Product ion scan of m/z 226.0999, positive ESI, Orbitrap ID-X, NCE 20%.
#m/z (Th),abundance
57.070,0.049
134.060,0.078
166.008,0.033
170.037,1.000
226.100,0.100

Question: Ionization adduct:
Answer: [M+H-H2O]+
Question: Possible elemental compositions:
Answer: C12H18ClNO2 (+2.4 ppm), C11H18NO3P (+3.1 ppm), C10H17N3O2S (-3.9 ppm); 8 CHNOPSFCl formulas within 5 ppm
Question: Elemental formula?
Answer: C12H18ClNO2
Question: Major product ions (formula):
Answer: 170.037 C8H9ClNO+; 134.060 C8H8NO+; 57.070 C4H9+
Question: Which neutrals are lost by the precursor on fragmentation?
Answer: C4H8 (butene) to 170.037
Question: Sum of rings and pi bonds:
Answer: 4
Question: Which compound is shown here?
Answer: Hoku-81
Question: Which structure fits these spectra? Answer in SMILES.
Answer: CC(C)(C)NCC(O)c1ccc(O)cc1Cl
